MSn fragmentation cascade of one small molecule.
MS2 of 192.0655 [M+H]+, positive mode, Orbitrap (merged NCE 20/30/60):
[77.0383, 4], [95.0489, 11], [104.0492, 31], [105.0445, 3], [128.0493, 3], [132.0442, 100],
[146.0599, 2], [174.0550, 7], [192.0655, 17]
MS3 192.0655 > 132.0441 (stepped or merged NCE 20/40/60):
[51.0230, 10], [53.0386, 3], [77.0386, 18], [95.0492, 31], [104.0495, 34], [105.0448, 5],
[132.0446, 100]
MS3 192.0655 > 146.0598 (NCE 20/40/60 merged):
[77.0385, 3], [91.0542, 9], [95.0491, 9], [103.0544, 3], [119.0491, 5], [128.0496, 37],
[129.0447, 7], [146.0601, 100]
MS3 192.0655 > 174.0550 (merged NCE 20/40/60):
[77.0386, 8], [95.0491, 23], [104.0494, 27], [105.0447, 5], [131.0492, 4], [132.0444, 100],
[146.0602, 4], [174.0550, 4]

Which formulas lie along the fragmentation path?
C10H10NO3+ -(C2H4O2)-> C8H6NO+
C10H10NO3+ -(CH2O2)-> C9H8NO+
C10H10NO3+ -(H2O)-> C10H8NO2+
1. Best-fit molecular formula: C10H9NO3
2. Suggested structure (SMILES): c1cccc2c1C(=O)NC2CC(=O)O
